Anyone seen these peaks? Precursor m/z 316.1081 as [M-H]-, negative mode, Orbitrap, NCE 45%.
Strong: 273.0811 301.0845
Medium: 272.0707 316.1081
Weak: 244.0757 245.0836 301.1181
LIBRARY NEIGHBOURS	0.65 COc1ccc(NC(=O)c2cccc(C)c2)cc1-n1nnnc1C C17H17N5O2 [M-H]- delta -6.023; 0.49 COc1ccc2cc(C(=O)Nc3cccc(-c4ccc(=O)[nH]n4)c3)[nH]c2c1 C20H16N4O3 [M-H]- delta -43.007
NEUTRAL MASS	317.1164
CANDIDATE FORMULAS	C10H21ClFN3O5 (0.0 ppm), C14H15F4N3O (+0.8 ppm), C9H13F2N9O2 (-2.1 ppm), C19H15N3O2 (-3.3 ppm), C13H20ClN3O4 (+3.6 ppm); 28 CHNOPSFCl formulas within 5 ppm
FORMULA	C19H15N3O2
NEUTRAL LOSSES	CH3 (a methyl radical) to 301.0845
SMILES	COc1cccc(-c2cc3nc(-c4ccccc4)cc(=O)n3[nH]2)c1
